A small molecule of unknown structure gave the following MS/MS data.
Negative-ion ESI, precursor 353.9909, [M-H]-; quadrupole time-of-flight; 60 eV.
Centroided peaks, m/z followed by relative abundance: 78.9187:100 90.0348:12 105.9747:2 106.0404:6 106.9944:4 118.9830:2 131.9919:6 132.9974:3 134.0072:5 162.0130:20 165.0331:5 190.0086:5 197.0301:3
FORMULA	C13H14BrN3O2S
NAME	N-[3-(5-bromothiophen-2-yl)-1H-pyrazol-5-yl]-2-(cyclopropylmethoxy)acetamide
SMILES	O=C(COCC1CC1)Nc1cc(-c2ccc(Br)s2)n[nH]1
